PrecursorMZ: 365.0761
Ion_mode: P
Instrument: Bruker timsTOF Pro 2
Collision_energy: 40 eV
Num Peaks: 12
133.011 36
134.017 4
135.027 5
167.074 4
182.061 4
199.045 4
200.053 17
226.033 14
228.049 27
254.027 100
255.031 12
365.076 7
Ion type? [M+H]+
Predicted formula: C20H13FN2O2S
Present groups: amide, benzene ring, furan, thiazole, aryl fluoride
Assigned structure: O=C(Nc1ccccc1F)c1sc(-c2ccco2)nc1-c1ccccc1
